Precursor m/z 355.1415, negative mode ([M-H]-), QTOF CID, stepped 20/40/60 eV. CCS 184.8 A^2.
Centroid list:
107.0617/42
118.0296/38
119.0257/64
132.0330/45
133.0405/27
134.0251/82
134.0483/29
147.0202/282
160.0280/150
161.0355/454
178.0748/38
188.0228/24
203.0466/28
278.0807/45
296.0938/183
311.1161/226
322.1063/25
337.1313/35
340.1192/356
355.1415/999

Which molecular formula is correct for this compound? C18H20N4O4
In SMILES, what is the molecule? O1C(C)Cc2c(C(=O)N3CC(=O)Nc4ccc(OC)cc43)n[nH]c2C1C
